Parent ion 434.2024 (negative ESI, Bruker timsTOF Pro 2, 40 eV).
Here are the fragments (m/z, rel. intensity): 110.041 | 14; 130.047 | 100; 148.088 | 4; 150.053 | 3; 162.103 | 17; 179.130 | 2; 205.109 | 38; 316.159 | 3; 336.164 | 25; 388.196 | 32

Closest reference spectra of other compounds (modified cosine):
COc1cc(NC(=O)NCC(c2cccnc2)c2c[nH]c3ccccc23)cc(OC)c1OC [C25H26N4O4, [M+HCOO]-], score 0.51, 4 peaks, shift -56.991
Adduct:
[M+HCOO]-
Formula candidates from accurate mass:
C17H26F3N5O2 (+0.9 ppm), C20H33F2NS2 (+5.0 ppm), C16H28FN5O5 (-8.4 ppm); 61 CHNOPSFCl formulas within 10 ppm
Which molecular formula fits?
C17H26F3N5O2
Any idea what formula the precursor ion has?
C18H27F3N5O4-
Write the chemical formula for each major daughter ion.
388.196 C17H25F3N5O2-, 336.164 C16H20F2N5O-, 205.109 C10H13N4O-, 162.103 C9H12N3-, 130.047 C6H6F2N-
So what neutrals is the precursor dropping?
CH2O2 (formic acid from the adduct) to 388.196
Give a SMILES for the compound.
COC1(C(F)(F)F)CCN(C(=O)NC2CCc3nnc(C(C)C)n3C2)CC1
